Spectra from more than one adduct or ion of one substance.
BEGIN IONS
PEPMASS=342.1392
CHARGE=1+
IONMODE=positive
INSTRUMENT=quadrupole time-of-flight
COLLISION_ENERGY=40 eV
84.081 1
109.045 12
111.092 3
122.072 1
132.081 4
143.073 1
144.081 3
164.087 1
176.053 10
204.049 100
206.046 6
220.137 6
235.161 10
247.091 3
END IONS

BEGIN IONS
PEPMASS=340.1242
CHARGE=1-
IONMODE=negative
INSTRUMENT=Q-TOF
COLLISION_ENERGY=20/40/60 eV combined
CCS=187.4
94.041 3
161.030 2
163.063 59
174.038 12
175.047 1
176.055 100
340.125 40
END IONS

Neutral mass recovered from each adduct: 341.1319 from 342.1392 as [M+H]+, 341.1315 from 340.1242 as [M-H]-.
Formula: C17H19N5OS
Fragments: from the [M-H]- precursor, 176.055 C10H10NS-, 174.038 C10H8NS-, 163.063 C7H7N4O-, 94.041 C4H4N3-
Smiles: Cc1cc(C)c2c(C)c(C(=O)NCCNc3cnccn3)sc2n1
Name: 3,4,6-trimethyl-N-{2-[(pyrazin-2-yl)amino]ethyl}thieno[2,3-b]pyridine-2-carboxamide
